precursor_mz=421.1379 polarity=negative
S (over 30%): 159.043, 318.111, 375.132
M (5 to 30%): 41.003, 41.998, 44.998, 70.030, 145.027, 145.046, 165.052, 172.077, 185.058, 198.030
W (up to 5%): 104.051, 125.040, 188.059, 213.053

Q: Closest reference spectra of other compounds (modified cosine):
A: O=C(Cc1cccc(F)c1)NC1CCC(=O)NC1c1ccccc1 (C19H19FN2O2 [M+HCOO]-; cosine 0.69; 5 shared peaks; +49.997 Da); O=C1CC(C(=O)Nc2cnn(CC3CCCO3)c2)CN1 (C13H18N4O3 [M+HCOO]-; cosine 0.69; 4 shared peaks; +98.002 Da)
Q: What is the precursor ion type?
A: [M+HCOO]-
Q: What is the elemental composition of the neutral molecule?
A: C20H19F3N2O2
Q: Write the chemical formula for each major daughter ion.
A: 375.132 C20H18F3N2O2-; 318.111 C18H15F3NO-; 185.058 C10H8F3-; 159.043 C8H6F3-; 41.998 CNO-
Q: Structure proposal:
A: c1ccccc1C(NC(=O)C1CC1c1ccc(C(F)(F)F)cc1)C(=O)NC
Q: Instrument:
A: Orbitrap ID-X, MSn scans merged into one pseudo-MS2
Q: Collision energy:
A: merged NCE 15/20/40/60
